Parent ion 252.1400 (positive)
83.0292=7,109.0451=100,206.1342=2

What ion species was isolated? [M+H]+. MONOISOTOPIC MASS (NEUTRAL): 251.1322. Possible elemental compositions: C14H18FNO2 (+2.3 ppm), C9H19ClFN5 (+5.7 ppm), C17H17NO (+6.8 ppm), C7H15F2N7O (+8.4 ppm); 8 CHNOPSFCl formulas within 10 ppm. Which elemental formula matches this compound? C14H18FNO2. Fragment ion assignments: 109.0451 C7H6F+. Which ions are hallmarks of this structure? 109.0451 = fluorobenzyl. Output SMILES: CC1CCN(Cc2ccccc2F)C(C(=O)O)C1. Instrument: Bruker timsTOF Pro 2. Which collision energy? 40 eV. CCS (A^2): 152.9.
